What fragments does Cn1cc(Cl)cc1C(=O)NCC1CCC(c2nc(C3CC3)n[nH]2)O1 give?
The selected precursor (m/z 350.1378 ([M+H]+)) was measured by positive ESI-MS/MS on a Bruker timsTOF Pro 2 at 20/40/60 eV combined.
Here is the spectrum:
strong (>30%): 350.1380 235.1197 142.0064
medium (5-30%): 332.1276 217.1093 192.1149 191.1301 174.1036 114.0112 87.0001
weak (<5%): 148.0880 78.0344
CCS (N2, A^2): 183.5
